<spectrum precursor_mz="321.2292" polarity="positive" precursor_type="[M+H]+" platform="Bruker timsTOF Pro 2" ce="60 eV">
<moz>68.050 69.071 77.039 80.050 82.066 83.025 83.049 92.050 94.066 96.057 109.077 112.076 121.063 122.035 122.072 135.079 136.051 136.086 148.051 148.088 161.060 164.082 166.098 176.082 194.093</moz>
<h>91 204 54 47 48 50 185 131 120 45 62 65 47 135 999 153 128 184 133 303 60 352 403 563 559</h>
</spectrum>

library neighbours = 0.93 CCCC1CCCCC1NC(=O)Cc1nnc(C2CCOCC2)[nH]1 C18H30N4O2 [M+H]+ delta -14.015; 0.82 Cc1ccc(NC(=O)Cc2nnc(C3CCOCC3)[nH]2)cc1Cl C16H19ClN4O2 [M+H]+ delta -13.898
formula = C17H28N4O2
smiles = N(C(=O)Cc1nnc(C2CCOCC2)[nH]1)C1CCCCC1(C)C
